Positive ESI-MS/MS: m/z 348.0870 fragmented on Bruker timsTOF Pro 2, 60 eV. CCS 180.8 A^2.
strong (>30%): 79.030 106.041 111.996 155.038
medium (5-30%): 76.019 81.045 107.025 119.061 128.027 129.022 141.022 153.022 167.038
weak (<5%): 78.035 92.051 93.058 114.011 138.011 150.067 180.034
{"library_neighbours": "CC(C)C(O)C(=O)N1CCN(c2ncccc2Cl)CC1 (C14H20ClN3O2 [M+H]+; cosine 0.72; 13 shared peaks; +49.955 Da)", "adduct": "[M+H]+", "formula": "C15H14ClN5O3", "fragments": "155.038 C7H8ClN2+; 153.022 C7H6ClN2+; 111.996 C5H3ClN+; 106.041 C5H4N3+; 79.030 C4H3N2+", "smiles": "O=C(O)c1cnc(C(=O)N2CCN(c3ccc(Cl)cn3)CC2)cn1"}
